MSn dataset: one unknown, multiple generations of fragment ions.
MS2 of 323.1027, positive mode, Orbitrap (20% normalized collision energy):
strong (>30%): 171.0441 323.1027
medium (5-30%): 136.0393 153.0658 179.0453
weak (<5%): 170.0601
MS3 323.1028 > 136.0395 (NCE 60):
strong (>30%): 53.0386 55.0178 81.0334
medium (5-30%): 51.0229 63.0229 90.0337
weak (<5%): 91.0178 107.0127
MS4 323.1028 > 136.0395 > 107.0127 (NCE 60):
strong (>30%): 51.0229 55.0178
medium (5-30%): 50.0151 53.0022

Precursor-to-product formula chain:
C18H15N2O4+ -(C11H9NO2)-> C7H6NO2+ -(CH3N)-> C6H3O2+
Ion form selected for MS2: [M+H]+
Best-fit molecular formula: C18H14N2O4
Proposed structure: O=C(NN=Cc1ccc(O)c(O)c1)c1cc2ccccc2cc1O
Common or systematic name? Dynasore
